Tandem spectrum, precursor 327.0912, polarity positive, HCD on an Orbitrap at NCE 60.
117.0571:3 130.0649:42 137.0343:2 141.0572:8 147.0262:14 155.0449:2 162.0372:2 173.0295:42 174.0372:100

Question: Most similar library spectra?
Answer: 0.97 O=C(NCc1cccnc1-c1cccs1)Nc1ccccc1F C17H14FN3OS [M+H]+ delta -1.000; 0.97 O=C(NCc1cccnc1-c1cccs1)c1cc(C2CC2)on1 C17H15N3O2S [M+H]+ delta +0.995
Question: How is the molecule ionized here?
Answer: [M+H]+
Question: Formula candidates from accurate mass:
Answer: C16H14N4O2S (+0.5 ppm), C12H20Cl2F4O (+3.6 ppm), C11H20ClF4O2P (+4.2 ppm); 40 CHNOPSFCl formulas within 5 ppm
Question: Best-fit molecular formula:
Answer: C16H14N4O2S
Question: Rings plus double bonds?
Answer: 12
Question: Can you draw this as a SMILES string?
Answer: n1(C)nc(C(=O)NCc2cccnc2-c2cccs2)ccc1=O
